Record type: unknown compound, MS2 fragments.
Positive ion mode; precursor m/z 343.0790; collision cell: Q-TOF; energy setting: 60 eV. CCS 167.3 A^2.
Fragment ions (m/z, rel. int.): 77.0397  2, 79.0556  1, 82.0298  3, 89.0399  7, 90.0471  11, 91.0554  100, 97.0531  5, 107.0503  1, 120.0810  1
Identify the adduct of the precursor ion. [M+H]+. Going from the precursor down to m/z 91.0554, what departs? C7H12N2O4S2. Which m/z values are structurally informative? 91.0554 = benzyl/tropylium. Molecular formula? C14H18N2O4S2. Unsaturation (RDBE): 7. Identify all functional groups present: sulfonamide, benzene ring. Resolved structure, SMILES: Cc1cc(CS(=O)Cc2cccc(S(=O)(=O)N(C)C)c2)no1.
